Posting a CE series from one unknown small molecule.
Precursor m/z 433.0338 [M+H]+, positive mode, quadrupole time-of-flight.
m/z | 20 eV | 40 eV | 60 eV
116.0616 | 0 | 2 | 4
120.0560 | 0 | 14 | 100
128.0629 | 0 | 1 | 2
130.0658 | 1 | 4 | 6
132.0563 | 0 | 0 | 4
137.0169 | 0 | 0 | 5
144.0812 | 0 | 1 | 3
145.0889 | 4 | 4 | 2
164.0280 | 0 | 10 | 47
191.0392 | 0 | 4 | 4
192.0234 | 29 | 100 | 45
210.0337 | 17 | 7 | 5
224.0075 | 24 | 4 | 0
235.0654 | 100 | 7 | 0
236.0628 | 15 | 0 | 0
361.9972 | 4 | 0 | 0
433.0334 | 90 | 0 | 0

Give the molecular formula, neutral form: C18H17BrN4O2S
Molecular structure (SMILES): Cn1cc(-c2nc(C(=O)N3CCOC(c4ccc(Br)cc4)C3)cs2)cn1
